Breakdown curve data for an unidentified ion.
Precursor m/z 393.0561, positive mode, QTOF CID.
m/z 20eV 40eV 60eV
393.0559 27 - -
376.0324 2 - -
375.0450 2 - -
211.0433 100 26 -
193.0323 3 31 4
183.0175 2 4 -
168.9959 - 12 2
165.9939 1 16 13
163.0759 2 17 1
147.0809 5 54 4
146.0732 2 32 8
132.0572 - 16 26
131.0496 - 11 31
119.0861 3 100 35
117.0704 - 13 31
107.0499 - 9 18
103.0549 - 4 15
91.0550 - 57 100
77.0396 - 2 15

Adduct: [M+H]+
Formula: C15H15F3N2O3S2
Smiles: CC1(C)Cc2cccc(S(=O)(=O)NCc3nc(C(F)(F)F)cs3)c2O1
